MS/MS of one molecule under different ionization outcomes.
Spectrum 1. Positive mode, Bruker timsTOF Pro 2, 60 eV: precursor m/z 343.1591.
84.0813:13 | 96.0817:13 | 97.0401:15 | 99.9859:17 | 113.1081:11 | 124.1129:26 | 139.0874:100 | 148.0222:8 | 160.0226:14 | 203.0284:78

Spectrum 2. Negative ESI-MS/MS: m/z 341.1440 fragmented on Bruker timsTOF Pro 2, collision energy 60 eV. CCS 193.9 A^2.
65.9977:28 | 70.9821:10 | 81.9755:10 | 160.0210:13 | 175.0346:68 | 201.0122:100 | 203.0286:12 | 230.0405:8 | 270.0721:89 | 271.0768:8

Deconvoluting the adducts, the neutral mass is 342.1518 from 343.1591 as [M+H]+, 342.1513 from 341.1440 as [M-H]-.
- Empirical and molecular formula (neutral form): C18H22N4OS
- Which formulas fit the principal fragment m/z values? from the [M-H]- precursor, 270.0721 C14H12N3OS-; 201.0122 C10H5N2OS-; 175.0346 C9H7N2S-; 160.0210 C9H6NS-; 65.9977 C3NO-
- Identify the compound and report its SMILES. O=C(Nc1cc(-c2ccccc2)ns1)N1CCC(N2CCCC2)C1
